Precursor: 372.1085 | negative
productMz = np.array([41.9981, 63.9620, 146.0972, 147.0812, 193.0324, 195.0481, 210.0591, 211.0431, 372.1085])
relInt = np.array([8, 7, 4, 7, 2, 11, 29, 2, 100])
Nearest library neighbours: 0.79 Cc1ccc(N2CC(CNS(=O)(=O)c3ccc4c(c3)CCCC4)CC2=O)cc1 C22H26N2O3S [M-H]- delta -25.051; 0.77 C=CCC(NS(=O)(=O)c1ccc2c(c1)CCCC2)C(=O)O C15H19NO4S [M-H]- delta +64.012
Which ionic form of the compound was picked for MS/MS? [M-H]-
Which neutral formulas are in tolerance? C17H21F2NO4S (-0.4 ppm), C14H19F4NO6 (+2.5 ppm), C12H21F6NO3S (+3.1 ppm), C9H21Cl2F4N7 (-3.7 ppm), C11H17FN9O3P (-4.9 ppm); 55 CHNOPSFCl formulas within 5 ppm
Give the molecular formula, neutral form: C17H21F2NO4S
Can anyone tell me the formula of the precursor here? C17H20F2NO4S-
Fragment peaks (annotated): 210.0591 C10H12NO2S-; 195.0481 C10H11O2S-; 63.9620 O2S-; 41.9981 CNO-
Putative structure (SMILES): O=C(NS(=O)(=O)c1ccc2c(c1)CCCC2)C(F)(F)C1CCOCC1
Instrument: Orbitrap ID-X
CE: merged NCE 20/60
